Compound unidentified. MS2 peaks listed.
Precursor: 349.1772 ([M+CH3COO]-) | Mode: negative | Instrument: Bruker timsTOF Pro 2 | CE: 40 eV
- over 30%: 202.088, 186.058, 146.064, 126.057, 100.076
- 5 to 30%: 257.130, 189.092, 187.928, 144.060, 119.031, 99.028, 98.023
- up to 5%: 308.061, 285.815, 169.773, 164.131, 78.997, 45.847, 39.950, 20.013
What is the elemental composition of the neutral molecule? C16H22N2O3. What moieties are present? amide, methoxy, pyridine, piperidine. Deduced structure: COc1ccc(C(=O)N2CCC(OCC3CC3)CC2)cn1.
